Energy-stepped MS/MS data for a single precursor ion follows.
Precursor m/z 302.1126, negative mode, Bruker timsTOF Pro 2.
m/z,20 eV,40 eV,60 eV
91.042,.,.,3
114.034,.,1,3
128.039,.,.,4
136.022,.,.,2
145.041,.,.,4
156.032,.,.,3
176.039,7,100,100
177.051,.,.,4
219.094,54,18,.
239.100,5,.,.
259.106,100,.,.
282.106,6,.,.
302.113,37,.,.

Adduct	[M-H]-
Fragments	259.106 C12H14F3N2O-, 219.094 C12H12FN2O-
Formula	C13H16F3N3O2
Smiles	C(N(CCC)C(=O)c1cccc(NC(N)=O)c1)C(F)(F)F
Name	3-(carbamoylamino)-N-propyl-N-(2,2,2-trifluoroethyl)benzamide
